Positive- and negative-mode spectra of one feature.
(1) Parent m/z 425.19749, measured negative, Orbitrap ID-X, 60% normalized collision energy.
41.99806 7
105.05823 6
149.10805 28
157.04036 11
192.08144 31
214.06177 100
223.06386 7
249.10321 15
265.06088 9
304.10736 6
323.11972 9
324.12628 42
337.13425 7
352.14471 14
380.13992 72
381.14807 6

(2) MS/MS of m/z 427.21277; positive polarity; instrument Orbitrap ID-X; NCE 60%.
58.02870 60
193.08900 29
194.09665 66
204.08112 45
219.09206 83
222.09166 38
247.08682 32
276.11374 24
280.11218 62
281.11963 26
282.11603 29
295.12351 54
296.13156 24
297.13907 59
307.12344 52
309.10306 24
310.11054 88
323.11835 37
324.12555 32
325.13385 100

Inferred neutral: 426.2048 from 425.19749 as [M-H]-, 426.2055 from 427.21277 as [M+H]+
1. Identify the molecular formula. C26H26N4O2
2. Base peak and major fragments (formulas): from the [M+H]+ precursor, 325.13385 C22H17N2O+; 310.11054 C21H14N2O+; 219.09206 C15H11N2+; 194.09665 C14H12N+; 58.02870 C2H4NO+
3. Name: MEK inhibitor
4. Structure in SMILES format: CNC(=O)c1ccc2c(C(=Nc3cccc(CN(C)C)c3)c3ccccc3)c(O)[nH]c2c1
